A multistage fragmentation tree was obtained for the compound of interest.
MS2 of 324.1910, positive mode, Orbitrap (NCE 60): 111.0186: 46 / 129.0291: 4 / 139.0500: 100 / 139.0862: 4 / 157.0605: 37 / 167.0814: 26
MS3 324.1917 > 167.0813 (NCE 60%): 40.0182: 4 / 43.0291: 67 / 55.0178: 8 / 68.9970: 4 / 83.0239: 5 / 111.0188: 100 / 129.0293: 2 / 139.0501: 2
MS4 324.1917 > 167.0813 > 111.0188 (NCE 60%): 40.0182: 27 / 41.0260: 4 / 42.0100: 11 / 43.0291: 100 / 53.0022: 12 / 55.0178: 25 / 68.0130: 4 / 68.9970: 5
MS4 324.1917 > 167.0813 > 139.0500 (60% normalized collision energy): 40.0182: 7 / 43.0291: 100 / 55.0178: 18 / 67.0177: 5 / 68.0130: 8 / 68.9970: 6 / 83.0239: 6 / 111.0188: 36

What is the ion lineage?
C16H26N3O4+ -(C8H15NO2)-> C8H11N2O2+ -(C4H8)-> C4H3N2O2+
C16H26N3O4+ -(C8H15NO2)-> C8H11N2O2+ -(C2H4)-> C6H7N2O2+
1. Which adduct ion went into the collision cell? [M+H]+
2. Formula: C16H25N3O4
3. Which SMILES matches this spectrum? CCOC(=O)C1CCN(C(=O)c2cn(CC)nc2OCC)CC1
